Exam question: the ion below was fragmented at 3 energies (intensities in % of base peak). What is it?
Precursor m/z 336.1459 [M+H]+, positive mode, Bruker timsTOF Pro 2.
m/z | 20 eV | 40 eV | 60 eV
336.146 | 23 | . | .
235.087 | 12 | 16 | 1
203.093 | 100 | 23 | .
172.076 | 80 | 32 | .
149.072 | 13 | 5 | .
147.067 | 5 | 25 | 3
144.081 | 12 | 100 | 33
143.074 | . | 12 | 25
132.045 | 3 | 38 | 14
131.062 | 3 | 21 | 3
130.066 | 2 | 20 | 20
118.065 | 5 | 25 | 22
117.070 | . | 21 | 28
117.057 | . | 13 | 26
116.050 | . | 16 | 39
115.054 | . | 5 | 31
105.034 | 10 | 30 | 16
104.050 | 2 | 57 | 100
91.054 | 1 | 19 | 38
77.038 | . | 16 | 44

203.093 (C10H11N4O+) is most intense at low collision energy but is overtaken by 104.050 (C7H6N+) at high collision energy.
- What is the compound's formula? C18H17N5O2
- Identify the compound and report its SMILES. OC(COc1cccc2[nH]ccc12)Cn1nnc(-c2ccccc2)n1
